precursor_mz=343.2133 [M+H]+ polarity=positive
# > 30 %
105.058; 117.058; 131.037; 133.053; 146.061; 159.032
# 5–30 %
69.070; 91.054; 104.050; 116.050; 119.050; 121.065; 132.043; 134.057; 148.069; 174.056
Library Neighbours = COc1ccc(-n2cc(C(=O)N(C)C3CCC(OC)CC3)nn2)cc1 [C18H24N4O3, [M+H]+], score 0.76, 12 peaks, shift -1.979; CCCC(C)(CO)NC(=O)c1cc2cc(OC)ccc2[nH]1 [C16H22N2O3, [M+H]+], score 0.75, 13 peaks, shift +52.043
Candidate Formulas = C19H26N4O2 (+1.3 ppm), C14H27ClN8 (+3.8 ppm), C16H32F2O3S (+5.8 ppm); 34 CHNOPSFCl formulas within 10 ppm
Formula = C19H26N4O2
Fragments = 133.053 C6H5N4+, 131.037 C6H3N4+, 105.058 C7H7N+, 91.054 C7H7+, 69.070 C5H9+
Smiles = COc1ccc(-n2cc(C(=O)NC3CCC(C)(C)CC3C)nn2)cc1
Instrument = Bruker timsTOF Pro 2
Collision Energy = 60 eV
Ccs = 193.0
